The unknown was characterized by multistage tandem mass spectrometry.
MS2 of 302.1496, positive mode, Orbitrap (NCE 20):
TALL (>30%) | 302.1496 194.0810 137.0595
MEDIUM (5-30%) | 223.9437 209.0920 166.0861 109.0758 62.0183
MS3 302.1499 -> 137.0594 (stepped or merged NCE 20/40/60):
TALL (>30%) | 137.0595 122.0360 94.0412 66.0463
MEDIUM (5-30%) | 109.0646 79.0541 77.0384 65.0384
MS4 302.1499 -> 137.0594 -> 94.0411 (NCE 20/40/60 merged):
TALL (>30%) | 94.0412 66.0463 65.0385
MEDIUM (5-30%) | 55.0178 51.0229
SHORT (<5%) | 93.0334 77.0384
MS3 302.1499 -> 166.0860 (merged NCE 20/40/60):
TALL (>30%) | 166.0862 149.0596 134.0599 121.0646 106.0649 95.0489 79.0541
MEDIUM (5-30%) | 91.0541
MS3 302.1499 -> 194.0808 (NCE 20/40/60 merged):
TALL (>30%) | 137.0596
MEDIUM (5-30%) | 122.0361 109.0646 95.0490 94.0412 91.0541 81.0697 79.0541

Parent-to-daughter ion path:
C16H20N3O3+ -(C8H11N3O)-> C8H9O2+ -(C2H3O)-> C6H6O+
C16H20N3O3+ -(C7H8N2O)-> C9H12NO2+
C16H20N3O3+ -(C6H8N2)-> C10H12NO3+
{"adduct": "[M+H]+", "formula": "C16H19N3O3", "smiles": "COc1cccc(CNCc2cccnc2)c1OCC(N)=O"}
